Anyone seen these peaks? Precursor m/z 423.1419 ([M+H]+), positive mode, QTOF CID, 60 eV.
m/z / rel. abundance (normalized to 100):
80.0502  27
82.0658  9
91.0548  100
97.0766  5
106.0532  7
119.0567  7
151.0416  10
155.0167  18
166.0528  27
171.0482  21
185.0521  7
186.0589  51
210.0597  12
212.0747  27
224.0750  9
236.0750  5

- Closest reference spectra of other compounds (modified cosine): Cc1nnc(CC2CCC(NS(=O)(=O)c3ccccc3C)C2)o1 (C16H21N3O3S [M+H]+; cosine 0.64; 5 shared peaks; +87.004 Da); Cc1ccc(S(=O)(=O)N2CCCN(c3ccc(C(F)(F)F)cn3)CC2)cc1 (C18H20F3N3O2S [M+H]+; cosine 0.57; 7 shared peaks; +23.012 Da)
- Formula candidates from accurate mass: C18H20F2N6O2S (+2.3 ppm), C20H19ClN8O (-5.7 ppm), C21H27O5PS (+7.0 ppm); 219 CHNOPSFCl formulas within 10 ppm
- What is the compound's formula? C18H20F2N6O2S
- The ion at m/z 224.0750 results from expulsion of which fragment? C9H13NO2S
- Structure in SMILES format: Cc1ccc(S(=O)(=O)N2CCC(Nc3ccc4nnc(C(F)F)n4n3)CC2)cc1
- Identify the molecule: N-[3-(difluoromethyl)-[1,2,4]triazolo[4,3-b]pyridazin-6-yl]-1-(4-methylbenzenesulfonyl)piperidin-4-amine
